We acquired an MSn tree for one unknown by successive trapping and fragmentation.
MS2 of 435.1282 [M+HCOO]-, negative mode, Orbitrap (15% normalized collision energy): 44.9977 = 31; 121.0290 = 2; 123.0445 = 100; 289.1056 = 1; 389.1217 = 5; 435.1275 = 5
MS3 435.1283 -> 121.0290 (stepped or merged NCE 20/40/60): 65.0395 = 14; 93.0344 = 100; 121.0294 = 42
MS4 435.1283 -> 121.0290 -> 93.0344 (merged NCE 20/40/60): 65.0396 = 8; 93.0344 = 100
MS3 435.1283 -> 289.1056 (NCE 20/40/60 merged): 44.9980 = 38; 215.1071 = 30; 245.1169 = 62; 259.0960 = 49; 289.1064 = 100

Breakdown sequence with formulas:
C21H23O10- -(C14H18O8)-> C7H5O2- -(CO)-> C6H5O-
formula: C20H22O8
class: Carbohydrates and carbohydrate conjugates
np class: Shikimates and Phenylpropanoids / Phenolic acids (C6-C1)
name: Populin
smiles: O=C(OCC1OC(Oc2ccccc2CO)C(O)C(O)C1O)c1ccccc1
main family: Salicaceae
